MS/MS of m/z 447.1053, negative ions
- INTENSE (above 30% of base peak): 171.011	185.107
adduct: [M-H]-
neutral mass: 448.1127
formula: C21H24N2O5S2
smiles: COc1ccc(S(=O)(=O)C2CS(=O)(=O)CC2NCCc2c[nH]c3ccccc23)cc1
instrument: Orbitrap ID-X
collision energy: NCE 20
